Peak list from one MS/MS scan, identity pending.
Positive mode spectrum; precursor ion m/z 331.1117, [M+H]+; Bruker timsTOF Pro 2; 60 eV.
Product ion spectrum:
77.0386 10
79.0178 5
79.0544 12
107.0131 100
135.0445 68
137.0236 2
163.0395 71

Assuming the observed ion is [M+H]+, M is 331.1117 - 1.0073 = 330.1044 Da.
Formula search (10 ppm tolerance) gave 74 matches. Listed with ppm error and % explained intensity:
C10H18N8OS2 -0.2 ppm, 100%
C17H18N2O3S +1.8 ppm, 100%
C12H13F3N6O2 -2.4 ppm, 100%
C16H20ClFO4 +3.1 ppm, 100%
The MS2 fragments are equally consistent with C17H18N2O3S and with C10H18N8OS2; C17H18N2O3S is the formula (+1.8 ppm, RDBE 10).
Fragment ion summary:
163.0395 C9H7O3+, loss of C8H12N2S
135.0445 C8H7O2+, loss of C9H12N2OS
107.0131 C6H3O2+, loss of C11H16N2OS
79.0544 C6H7+, loss of C11H12N2O3S
79.0178 C5H3O+, loss of C12H16N2O2S
77.0386 C6H5+, loss of C11H14N2O3S; phenyl
Taken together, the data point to O=C(c1ccc2c(c1)OCCO2)N1CCCCC1c1nccs1 (C17H18N2O3S).
